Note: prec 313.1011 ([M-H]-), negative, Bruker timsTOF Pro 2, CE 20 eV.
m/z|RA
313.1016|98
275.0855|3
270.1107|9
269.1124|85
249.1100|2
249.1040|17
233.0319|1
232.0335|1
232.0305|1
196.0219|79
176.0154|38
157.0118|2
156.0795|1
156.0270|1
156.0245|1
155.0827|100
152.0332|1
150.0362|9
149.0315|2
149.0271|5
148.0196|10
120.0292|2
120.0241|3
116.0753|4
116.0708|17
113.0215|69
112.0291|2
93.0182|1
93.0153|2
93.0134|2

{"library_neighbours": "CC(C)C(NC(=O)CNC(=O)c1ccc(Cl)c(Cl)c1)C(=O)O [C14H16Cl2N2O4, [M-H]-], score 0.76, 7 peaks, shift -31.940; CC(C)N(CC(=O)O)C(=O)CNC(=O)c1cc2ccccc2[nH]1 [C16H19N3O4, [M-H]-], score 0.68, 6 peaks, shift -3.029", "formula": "C14H16F2N2O4", "precursor_ion": "C14H15F2N2O4-", "smiles": "CC(C)N(CC(=O)O)C(=O)CNC(=O)c1ccc(F)cc1F"}
